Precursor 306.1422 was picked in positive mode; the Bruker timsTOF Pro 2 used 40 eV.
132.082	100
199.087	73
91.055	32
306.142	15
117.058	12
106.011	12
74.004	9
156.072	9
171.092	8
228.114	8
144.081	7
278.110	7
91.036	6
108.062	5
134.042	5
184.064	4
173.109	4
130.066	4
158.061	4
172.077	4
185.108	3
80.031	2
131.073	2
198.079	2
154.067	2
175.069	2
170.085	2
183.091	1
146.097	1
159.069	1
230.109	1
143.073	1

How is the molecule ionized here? [M+H]+. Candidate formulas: C14H22F2NO2P (-2.3 ppm), C16H17F2N3O (+3.1 ppm), C11H23F3NO3P (-6.0 ppm); 25 CHNOPSFCl formulas within 10 ppm. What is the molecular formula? C16H17F2N3O. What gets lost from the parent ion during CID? C2H4 (ethylene) to 278.110. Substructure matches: amide, benzene ring, pyrazole. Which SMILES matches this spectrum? Cc1ccccc1-n1ncc(C(=O)N2CCC2C(F)F)c1C.
